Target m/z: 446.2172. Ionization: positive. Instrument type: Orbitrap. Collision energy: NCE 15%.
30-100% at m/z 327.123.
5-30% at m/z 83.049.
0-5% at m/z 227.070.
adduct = [M+NH4]+
formula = C24H28O7
precursor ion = C24H32NO7+
class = Coumarins and derivatives
np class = Shikimates and Phenylpropanoids; Coumarins
groups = ester, benzene ring
name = Praeruptorin E
smiles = CC=C(C)C(=O)OC1C(OC(=O)CC(C)C)c2c(ccc3ccc(=O)oc23)OC1(C)C
main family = Acanthaceae
